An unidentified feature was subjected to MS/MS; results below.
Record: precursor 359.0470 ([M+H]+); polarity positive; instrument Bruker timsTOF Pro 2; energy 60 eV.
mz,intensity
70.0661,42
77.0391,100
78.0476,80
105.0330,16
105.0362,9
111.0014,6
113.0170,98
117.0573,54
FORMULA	C14H15ClN2O5S
SMILES	C1CC1N1CN(S(=O)(=O)c2cc(Cl)cc(C(=O)O)c2C)CC1=O
